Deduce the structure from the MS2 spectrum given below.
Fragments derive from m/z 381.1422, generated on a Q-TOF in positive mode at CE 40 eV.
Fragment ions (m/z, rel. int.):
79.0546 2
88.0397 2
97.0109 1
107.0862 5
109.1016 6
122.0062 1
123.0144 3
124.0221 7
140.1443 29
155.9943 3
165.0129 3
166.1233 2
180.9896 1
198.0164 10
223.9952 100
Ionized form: [M+H]+
Formula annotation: C17H24N4O2S2
Suggested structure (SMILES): Cc1ccsc1-c1nsc(NC(=O)N(C)CC2(O)CCCCCC2)n1
